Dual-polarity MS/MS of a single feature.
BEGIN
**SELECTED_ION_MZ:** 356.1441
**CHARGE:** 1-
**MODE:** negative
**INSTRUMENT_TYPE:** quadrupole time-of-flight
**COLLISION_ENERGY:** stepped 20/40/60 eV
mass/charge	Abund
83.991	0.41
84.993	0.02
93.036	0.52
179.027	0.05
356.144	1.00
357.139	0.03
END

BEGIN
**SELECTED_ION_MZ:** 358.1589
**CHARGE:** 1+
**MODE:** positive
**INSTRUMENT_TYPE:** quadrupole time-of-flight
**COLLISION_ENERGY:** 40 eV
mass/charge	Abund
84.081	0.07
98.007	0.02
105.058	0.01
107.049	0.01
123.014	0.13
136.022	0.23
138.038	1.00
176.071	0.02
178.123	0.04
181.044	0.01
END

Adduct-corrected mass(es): 357.1514 from 356.1441 as [M-H]-, 357.1516 from 358.1589 as [M+H]+.
formula: C19H23N3O2S
fragments: from the [M-H]- precursor, 179.027 C8H7N2OS-, 93.036 C6H5O-, 83.991 C3H2NS-
smiles: O(c1ccccc1)C1CCN(C(=O)NC(c2nccs2)C2CC2)CC1
